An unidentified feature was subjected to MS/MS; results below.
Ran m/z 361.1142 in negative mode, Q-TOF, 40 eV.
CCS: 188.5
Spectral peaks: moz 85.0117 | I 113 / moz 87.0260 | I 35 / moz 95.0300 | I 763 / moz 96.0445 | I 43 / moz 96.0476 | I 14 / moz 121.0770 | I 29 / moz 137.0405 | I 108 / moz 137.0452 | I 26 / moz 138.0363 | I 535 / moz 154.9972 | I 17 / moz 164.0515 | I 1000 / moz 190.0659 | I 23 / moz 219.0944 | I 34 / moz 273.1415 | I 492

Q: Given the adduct [M-H]-, what is the neutral mass? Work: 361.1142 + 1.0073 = 362.1215 Da.
Accurate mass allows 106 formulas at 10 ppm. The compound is C17H19FN4O2S (+0.6 ppm, 10 rings plus double bonds).
Reading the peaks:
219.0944 C12H12FN2O-, loss of C5H6N2OS
164.0515 C9H7FNO-, loss of C8H11N3OS
138.0363 C7H5FNO-, loss of C10H13N3OS
137.0405 C8H6FO-, loss of C9H12N4OS
96.0445 C5H6NO-, loss of C12H12FN3OS
95.0300 C6H4F-, loss of C11H14N4O2S
Fragment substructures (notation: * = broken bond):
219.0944 *N1CCC(NC(=O)c2ccc(F)cc2)CC1
138.0363 *NC(=O)c1ccc(F)cc1
95.0300 *c1ccc(F)cc1
The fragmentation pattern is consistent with CCc1nnsc1C(=O)N1CCC(NC(=O)c2ccc(F)cc2)CC1, formula C17H19FN4O2S.
